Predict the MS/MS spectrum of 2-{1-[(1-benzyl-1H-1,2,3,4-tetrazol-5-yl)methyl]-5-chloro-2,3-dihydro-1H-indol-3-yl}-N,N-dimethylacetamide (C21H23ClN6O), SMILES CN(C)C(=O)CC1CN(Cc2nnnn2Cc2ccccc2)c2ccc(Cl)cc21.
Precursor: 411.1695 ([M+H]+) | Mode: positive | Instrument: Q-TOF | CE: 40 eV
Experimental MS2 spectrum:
251.095=100 [C13H16ClN2O+]
166.042=96 [C9H9ClN+]
178.042=37 [C10H9ClN+]
208.053=29 [C11H11ClNO+]
164.027=19 [C9H7ClN+]
206.037=16 [C11H9ClNO+]
91.055=8 [C7H7+]
72.045=6 [C3H6NO+]
143.073=5 [C10H9N+]
152.026=3 [C8H7ClN+]
100.076=3 [C5H10NO+]
170.060=2 [C11H8NO+]
180.058=2 [C10H11ClN+]
Ion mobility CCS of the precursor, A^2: 193.8
